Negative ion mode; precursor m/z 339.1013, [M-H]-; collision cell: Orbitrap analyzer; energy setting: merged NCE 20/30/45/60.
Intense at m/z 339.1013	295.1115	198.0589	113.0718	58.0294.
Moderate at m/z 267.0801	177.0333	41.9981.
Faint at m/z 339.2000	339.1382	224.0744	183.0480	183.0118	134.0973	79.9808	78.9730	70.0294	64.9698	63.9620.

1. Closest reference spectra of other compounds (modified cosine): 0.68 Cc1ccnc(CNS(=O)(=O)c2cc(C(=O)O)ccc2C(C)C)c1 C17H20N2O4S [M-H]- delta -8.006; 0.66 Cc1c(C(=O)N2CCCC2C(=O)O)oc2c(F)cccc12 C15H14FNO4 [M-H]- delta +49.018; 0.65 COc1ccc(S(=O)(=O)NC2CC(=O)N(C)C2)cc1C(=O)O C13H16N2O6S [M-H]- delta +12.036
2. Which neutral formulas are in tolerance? C14H22ClFO6 (-0.9 ppm), C15H20N2O5S (-2.1 ppm), C9H19F3N2O8 (-2.3 ppm); 40 CHNOPSFCl formulas within 5 ppm
3. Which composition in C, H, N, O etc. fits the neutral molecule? C15H20N2O5S
4. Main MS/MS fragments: 295.1115 C14H19N2O3S-; 267.0801 C12H15N2O3S-; 198.0589 C9H12NO2S-; 183.0480 C9H11O2S-; 177.0333 C5H9N2O3S-; 113.0718 C5H9N2O-; 58.0294 C2H4NO-; 41.9981 CNO-
5. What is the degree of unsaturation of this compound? 7
6. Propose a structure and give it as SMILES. c1cc(C(=O)O)cc(S(=O)(=O)N2CCNC(=O)CC2)c1C(C)C
